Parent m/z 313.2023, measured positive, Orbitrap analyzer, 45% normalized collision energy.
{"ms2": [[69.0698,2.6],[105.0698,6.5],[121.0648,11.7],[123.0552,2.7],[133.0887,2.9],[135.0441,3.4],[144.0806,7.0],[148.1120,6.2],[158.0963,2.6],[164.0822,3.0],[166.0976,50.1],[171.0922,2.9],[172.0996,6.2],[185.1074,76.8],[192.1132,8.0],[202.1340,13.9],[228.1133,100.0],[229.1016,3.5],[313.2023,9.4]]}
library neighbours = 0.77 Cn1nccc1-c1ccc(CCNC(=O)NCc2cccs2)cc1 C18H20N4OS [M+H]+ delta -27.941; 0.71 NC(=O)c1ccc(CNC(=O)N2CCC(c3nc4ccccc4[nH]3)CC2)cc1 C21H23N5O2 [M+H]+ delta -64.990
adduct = [M+H]+
candidate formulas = C18H24N4O (0.0 ppm), C10H26ClFN8 (-0.9 ppm), C15H25FN4O2 (-3.6 ppm); 10 CHNOPSFCl formulas within 5 ppm
formula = C18H24N4O
fragments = 228.1133 C13H14N3O+, 202.1340 C12H16N3+, 185.1074 C12H13N2+, 172.0996 C11H12N2+, 105.0698 C8H9+
smiles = Cn1nccc1-c1ccc(CCNC(=O)NC2CCCC2)cc1
